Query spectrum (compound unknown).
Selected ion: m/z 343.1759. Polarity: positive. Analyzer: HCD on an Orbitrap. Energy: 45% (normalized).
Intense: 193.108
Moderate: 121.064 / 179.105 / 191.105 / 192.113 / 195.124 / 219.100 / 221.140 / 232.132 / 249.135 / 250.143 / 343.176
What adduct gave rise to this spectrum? [M+H]+. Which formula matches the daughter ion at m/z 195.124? C9H15N4O+. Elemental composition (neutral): C18H22N4O3. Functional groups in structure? amide; benzene ring; morpholine; pyrimidine. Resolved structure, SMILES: CC(Oc1ccccc1)C(=O)NCc1nccc(N2CCOCC2)n1.
